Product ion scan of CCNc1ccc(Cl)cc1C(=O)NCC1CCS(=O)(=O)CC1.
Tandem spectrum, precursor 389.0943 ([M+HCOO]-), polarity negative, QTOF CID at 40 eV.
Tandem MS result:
63.962 7
126.012 10
152.027 4
154.042 15
179.037 20
197.048 56
279.128 100
307.069 2
343.089 33
Ion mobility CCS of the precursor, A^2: 272.4
